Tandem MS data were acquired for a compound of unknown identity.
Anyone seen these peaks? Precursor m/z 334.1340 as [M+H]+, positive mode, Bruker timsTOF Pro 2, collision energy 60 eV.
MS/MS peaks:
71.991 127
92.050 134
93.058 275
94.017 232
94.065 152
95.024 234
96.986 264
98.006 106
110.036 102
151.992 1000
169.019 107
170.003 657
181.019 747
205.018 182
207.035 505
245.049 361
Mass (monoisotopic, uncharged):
333.1259
Composition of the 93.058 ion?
C6H7N+
MolecularFormula:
C15H19N5O2S
What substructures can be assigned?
amide; aniline nitrogen; piperidine
Please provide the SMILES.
O=C(NCC1CC1)C1CCCN(c2nnc(-c3ccon3)s2)C1
